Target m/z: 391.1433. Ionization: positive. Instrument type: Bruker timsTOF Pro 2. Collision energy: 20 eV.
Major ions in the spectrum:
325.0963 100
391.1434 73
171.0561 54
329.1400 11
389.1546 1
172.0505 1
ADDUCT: [M+Na]+
CANDIDATE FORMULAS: C21H21FN2O3 (+1.2 ppm), C16H27F2O5P (-6.3 ppm), C14H26FN2O6P (+7.7 ppm), C19H20F4N2O (+7.9 ppm), C10H25N8O3PS (+8.9 ppm); 85 CHNOPSFCl formulas within 10 ppm
FORMULA: C21H21FN2O3
FRAGMENTS: 325.0963 C16H15FN2NaO3+
GROUPS: amide; imide; benzene ring; aryl fluoride
SMILES: CC1c2ccc(F)cc2CCN1C(=O)CN1C(=O)C2C3C=CC(C3)C2C1=O
